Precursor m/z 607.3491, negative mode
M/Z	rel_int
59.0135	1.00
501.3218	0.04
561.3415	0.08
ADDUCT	[M+HCOO]-
CANDIDATE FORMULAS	C32H50O8 (+0.6 ppm), C25H50N6O6S (-0.6 ppm), C30H52F2O5S (+1.0 ppm), C22H49ClF2N8O4 (-4.3 ppm); 90 CHNOPSFCl formulas within 5 ppm
FORMULA	C32H50O8
PRECURSOR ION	C33H51O10-
NEUTRAL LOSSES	CH2O2 (formic acid from the adduct) to 561.3415
RDBE	8
CLASS	Cucurbitacins
NP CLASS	Terpenoids / Triterpenoids / Cucurbitane triterpenoids
NAME	Cucurbitacin IIa
SMILES	CC(=O)OC(C)(C)CCC(=O)C(C)(O)C1C(O)CC2(C)C3CC=C4C(CC(O)C(O)C4(C)C)C3(C)C(=O)CC12C
REPORTED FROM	Hemsleya pengxianensis, Hemsleya graciliflora, Hemsleya chinensis
INSTRUMENT	Orbitrap ID-X
COLLISION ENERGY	NCE 20%
